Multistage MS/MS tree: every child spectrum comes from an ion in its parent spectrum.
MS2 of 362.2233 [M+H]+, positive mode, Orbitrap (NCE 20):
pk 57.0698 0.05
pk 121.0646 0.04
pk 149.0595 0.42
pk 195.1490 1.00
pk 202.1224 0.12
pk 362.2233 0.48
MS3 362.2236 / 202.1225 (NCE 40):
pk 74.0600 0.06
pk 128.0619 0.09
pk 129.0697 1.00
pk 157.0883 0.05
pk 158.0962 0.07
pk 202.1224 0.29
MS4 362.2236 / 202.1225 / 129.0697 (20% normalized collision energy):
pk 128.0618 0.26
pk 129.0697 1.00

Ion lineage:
C20H29FN3O2+, minus C7H13FN2O gives C13H16NO+
1. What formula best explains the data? C20H28FN3O2
2. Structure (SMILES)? N1(C(C)C(=O)N(C)Cc2cccc(F)c2)CCC(N2CCCC2=O)CC1
